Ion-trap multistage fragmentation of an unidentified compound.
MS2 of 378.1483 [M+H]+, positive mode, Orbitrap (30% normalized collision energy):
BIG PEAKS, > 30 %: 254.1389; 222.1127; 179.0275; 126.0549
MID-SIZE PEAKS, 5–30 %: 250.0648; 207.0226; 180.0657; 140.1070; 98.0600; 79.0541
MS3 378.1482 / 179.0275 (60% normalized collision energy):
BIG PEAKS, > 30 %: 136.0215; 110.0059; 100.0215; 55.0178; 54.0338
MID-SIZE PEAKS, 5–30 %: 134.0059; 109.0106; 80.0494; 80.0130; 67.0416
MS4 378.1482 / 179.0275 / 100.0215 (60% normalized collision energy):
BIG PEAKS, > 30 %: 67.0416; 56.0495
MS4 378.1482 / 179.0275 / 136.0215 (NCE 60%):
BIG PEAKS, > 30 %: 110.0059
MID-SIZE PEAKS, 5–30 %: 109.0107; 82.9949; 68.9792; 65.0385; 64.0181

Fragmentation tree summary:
C18H24N3O4S+, minus C10H17NO3 gives C8H7N2OS+, minus CHNO gives C7H6NS+
Q: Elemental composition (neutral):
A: C18H23N3O4S
Q: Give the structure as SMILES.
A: COC1CCC2OCCN(C(=O)CCc3nc(-c4cccs4)no3)C2C1
